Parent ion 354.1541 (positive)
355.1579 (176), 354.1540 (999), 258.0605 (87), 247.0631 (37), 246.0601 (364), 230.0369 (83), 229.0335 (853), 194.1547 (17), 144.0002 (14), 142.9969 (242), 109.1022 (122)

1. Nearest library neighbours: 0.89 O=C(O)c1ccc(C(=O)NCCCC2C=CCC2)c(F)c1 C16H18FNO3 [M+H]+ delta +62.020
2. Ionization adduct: [M+H]+
3. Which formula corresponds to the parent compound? C18H24FNO3S
4. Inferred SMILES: CC(CS(=O)(=O)c1ccc(F)cc1)C(=O)NCCC1=CCCCC1
5. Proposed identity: N-[2-(cyclohex-1-en-1-yl)ethyl]-3-(4-fluorobenzenesulfonyl)-2-methylpropanamide
6. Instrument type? Bruker timsTOF Pro 2
7. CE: 20 eV
8. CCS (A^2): 180.5
